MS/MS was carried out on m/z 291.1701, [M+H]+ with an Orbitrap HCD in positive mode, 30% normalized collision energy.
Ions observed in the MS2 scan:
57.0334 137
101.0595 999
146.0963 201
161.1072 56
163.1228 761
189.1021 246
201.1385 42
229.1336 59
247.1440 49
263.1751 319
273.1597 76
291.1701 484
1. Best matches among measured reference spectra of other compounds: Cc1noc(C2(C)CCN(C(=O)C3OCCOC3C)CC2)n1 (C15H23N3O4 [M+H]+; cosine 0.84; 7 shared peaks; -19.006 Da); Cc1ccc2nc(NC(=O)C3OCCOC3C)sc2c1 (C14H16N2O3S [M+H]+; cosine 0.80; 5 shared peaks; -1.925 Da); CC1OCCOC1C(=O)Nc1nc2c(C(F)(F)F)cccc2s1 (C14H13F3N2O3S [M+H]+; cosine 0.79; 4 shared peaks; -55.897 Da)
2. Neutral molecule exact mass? 290.1630
3. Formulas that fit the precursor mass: C16H22N2O3 (-0.8 ppm), C9H22N8OS (-3.1 ppm), C11H22F4N2O2 (+3.7 ppm), C13H23FN2O4 (-4.7 ppm); 8 CHNOPSFCl formulas within 5 ppm
4. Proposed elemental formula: C16H22N2O3
5. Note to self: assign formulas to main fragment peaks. 273.1597 C16H21N2O2+, 263.1751 C15H23N2O2+, 229.1336 C14H17N2O+, 189.1021 C11H13N2O+, 163.1228 C10H15N2+, 146.0963 C10H12N+, 101.0595 C5H9O2+, 57.0334 C3H5O+
6. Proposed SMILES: CC1OCCOC1C(=O)N1CCC(c2ccccn2)CC1
